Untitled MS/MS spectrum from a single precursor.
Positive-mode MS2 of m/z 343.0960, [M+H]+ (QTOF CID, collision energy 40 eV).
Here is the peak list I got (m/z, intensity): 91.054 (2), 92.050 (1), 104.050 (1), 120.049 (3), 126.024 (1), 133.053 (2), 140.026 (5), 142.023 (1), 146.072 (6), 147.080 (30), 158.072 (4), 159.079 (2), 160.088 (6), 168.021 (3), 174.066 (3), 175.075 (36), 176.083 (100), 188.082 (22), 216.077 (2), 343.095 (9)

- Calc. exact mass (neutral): 342.0884
- Composition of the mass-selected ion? C17H16ClN4O2+
- What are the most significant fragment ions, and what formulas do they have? 188.082 C10H10N3O+, 176.083 C9H10N3O+, 160.088 C9H10N3+, 146.072 C8H8N3+, 140.026 C7H7ClN+
- m/z 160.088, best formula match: C9H10N3+
- Going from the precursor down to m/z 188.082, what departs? C7H6ClNO
- Elemental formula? C17H15ClN4O2
- Unsaturation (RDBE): 12
- Which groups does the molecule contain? amide; benzene ring; aryl chloride
- Identify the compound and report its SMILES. Cn1ncnc1-c1ccc(OCC(=O)Nc2cccc(Cl)c2)cc1
